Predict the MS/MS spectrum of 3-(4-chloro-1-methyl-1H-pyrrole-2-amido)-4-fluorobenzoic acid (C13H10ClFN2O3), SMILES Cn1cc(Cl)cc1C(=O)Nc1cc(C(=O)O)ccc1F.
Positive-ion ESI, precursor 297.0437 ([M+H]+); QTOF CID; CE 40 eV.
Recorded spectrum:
78.0345/141
80.0502/124
81.0582/496 [C5H7N+]
87.0004/77
98.0404/34
99.0243/50
106.0295/163
107.0134/28
110.0400/25 [C6H5FN+]
114.0113/191
116.0266/566 [C5H7ClN+]
126.0353/55 [C6H5FNO+]
136.0209/29 [C7H3FNO+]
138.0350/38 [C7H5FNO+]
142.0060/999 [C6H5ClNO+]
154.0303/804 [C7H5FNO2+]
164.0180/58
182.0255/39 [C8H5FNO3+]
231.0335/24
